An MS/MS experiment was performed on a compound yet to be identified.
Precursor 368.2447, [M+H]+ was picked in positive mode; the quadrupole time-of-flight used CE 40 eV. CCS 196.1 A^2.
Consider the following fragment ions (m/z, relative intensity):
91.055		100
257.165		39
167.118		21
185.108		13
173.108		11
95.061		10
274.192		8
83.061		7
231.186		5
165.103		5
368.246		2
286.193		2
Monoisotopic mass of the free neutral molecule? 367.2372. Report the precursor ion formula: C21H30N5O+. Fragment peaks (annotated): 274.192 C16H24N3O+, 257.165 C16H21N2O+, 231.186 C15H23N2+, 167.118 C9H15N2O+, 165.103 C9H13N2O+, 95.061 C5H7N2+, 91.055 C7H7+, 83.061 C4H7N2+. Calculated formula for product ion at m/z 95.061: C5H7N2+. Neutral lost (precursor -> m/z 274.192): C5H6N2. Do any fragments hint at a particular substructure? 91.055 = benzyl/tropylium. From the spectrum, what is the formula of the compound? C21H29N5O. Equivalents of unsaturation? 10. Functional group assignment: tertiary amine; urea; benzene ring; piperidine; pyrrolidine; pyrazole. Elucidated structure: Cc1n[nH]cc1CNC(=O)N1CCC2(CCN(Cc3ccccc3)CC2)C1. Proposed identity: 8-benzyl-N-[(3-methyl-1H-pyrazol-4-yl)methyl]-2,8-diazaspiro[4.5]decane-2-carboxamide.
